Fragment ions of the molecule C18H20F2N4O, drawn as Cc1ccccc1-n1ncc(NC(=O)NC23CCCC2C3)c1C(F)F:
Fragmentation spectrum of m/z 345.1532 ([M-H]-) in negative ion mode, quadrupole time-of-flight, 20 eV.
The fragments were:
122.062 82 C7H8NO-
148.057 82
155.062 98 C10H7N2-
175.068 850 C10H8FN2-
182.072 42 C11H8N3-
202.079 427 C11H9FN3-
208.051 40 C12H6N3O-
210.068 23 C12H8N3O-
250.135 222
277.146 385 C17H17N4-
278.130 46 C17H16N3O-
305.141 999 C18H17N4O-
345.153 740 C18H19F2N4O-
CCS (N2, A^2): 197.4
